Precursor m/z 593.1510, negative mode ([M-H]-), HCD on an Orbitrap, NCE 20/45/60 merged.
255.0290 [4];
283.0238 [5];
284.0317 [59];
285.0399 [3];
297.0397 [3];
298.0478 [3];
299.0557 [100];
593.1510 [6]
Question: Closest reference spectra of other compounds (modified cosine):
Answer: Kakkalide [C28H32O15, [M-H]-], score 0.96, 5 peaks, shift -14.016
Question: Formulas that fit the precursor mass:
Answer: C27H30O15 (-0.3 ppm), C20H27F5N4O11 (-2.3 ppm), C21H31F5N4O6S2 (-3.8 ppm), C22H32Cl2N6O9 (-4.2 ppm), C38H21F3N2O2 (+4.7 ppm); 454 CHNOPSFCl formulas within 5 ppm
Question: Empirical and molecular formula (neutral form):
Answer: C27H30O15
Question: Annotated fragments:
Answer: 299.0557 C16H11O6-; 285.0399 C15H9O6-; 284.0317 C15H8O6-; 283.0238 C15H7O6-; 255.0290 C14H7O5-
Question: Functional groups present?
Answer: phenol; alcohol; methoxy; glycoside; benzene ring
Question: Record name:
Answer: 3'-Methoxyapiin
Question: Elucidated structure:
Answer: COc1cc(-c2cc(=O)c3c(O)cc(OC4OC(CO)C(O)C(O)C4OC4OCC(O)(CO)C4O)cc3o2)ccc1O
